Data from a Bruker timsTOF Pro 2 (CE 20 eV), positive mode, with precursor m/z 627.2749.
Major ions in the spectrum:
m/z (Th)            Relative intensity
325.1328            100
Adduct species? [2M+Na]+
Neutral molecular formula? C17H19FN2O2
Formula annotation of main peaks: 325.1328 C17H19FN2NaO2+
rdbe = 9
